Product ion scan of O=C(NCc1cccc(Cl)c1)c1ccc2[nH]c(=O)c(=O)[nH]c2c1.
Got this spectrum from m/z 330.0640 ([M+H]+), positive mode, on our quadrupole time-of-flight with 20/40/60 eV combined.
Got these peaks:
strong (>30%): 125.015 [C7H6Cl+] 163.051 [C8H7N2O2+] 182.054 182.060
medium (5-30%): 90.044 144.035 162.042
Ion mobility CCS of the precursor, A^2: 199.5
